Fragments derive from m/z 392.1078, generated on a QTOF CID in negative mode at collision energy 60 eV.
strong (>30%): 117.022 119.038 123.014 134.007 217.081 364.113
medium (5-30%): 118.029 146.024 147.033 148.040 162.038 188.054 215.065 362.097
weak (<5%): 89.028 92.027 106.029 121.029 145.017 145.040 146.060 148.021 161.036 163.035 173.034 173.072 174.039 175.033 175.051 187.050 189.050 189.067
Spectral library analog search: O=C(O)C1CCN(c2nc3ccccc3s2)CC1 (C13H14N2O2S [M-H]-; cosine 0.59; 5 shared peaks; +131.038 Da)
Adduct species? [M-H]-
What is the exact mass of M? 393.1147
Which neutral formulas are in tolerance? C21H19N3O3S (+0.9 ppm), C11H22F3N5O3S2 (+8.8 ppm), C14H26ClF2NO5S (-9.5 ppm); 147 CHNOPSFCl formulas within 10 ppm
Assigned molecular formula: C21H19N3O3S
Assign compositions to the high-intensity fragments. 364.113 C20H18N3O2S-; 362.097 C20H16N3O2S-; 217.081 C12H13N2S-; 215.065 C12H11N2S-; 134.007 C7H4NS-; 119.038 C7H5NO-; 118.029 C7H4NO-; 117.022 C7H3NO-
Neutral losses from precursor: CO (carbon monoxide) to 364.113; CH2O (formaldehyde) to 362.097
Substructures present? amide; lactam; benzene ring; piperidine; thiazole
What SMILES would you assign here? C1CC(c2nc3ccccc3s2)CCN1C(=O)c1ccc2c(c1)NC(=O)CO2
